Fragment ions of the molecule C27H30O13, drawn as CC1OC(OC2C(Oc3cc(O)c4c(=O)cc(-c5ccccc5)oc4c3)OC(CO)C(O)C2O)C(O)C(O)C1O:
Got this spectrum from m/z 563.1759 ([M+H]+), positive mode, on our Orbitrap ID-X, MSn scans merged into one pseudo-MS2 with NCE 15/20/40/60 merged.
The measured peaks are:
255.0653,100%
153.0183,19%
103.0543,9%
68.9971,9%
67.0178,8%
129.0336,5%
105.0336,4%
43.0180,3%
